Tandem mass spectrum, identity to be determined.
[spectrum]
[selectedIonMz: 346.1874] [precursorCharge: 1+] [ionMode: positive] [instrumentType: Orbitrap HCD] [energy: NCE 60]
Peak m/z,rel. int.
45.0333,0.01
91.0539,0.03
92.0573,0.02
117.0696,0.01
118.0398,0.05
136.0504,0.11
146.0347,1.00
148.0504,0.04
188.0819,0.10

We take [M+H]+, so the intact neutral weighs 346.1874 - 1.0073 = 345.1801 Da.
Accurate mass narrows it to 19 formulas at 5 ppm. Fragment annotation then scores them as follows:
C17H23N5O3 +0.1 ppm, 100%
C12H24ClN9O +2.6 ppm, 13%
C11H24N9O2P +3.1 ppm, 20%
C14H24FN5O4 -3.2 ppm, 13%
C15H28N3O4P -4.7 ppm, 12%
Best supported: C17H23N5O3, mass error +0.1 ppm, RDBE 9.
Fragment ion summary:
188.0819 C10H10N3O+, loss of C7H14N2O2
148.0504 C7H6N3O+, loss of C10H18N2O2
146.0347 C7H4N3O+, loss of C10H20N2O2
118.0398 C6H4N3+, loss of C11H20N2O3
Match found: C17H23N5O3 / COCC(=O)N1CCN(C(=O)c2cnc3c(cnn3C(C)C)c2)CC1
